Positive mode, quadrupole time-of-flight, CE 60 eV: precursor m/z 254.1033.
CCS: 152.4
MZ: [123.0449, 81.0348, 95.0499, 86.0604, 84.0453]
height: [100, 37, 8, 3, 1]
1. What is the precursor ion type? [M+H]+
2. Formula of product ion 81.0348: C5H5O+
3. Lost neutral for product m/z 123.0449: C5H9NO3
4. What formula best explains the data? C12H15NO5
5. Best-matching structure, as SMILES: C(=O)(O)C1CN(C(=O)c2cc(C)oc2C)CCO1
